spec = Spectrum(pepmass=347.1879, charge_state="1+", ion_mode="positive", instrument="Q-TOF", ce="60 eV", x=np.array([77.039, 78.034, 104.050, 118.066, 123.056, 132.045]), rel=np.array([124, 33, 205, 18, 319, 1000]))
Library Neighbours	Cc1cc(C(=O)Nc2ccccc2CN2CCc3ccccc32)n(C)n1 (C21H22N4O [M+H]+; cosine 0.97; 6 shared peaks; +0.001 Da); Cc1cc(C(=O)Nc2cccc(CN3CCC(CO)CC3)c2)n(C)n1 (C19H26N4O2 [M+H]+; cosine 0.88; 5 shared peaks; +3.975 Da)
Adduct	[M+H-H2O]+
Candidate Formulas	C9H27F2N8O3P (0.0 ppm), C13H26ClFN8O (+2.7 ppm), C21H24N4O2 (+3.5 ppm); 46 CHNOPSFCl formulas within 10 ppm
Formula	C21H24N4O2
Precursor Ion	C21H23N4O+
Smiles	CCN(CC(=O)Nc1cccc(NC(C)=O)c1)Cc1ccc2[nH]ccc2c1
